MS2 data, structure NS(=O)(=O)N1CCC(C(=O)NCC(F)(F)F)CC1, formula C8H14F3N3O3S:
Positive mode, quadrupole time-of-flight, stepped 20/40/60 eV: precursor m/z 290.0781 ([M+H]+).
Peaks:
Small [up to 5%]: m/z 165.0500 174.0229 [C6H8NO3S+] 191.0102 193.0447 247.0520
Medium [5 to 30%]: m/z 67.0420 [C4H5N+] 80.0495 [C5H6N+] 109.0070 [CH5N2O2S+] 146.0272 [C5H8NO2S+] 209.0899 [C8H12F3N2O+] 275.0496 290.0789 [C8H15F3N3O3S+]
Large [over 30%]: m/z 82.0654 [C5H8N+] 84.0811 [C5H10N+] 163.0542 [C5H11N2O2S+] 191.0491 [C6H11N2O3S+] 245.0570 [C7H12F3N2O2S+] 273.0522 [C8H12F3N2O3S+]
Collision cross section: 156.7
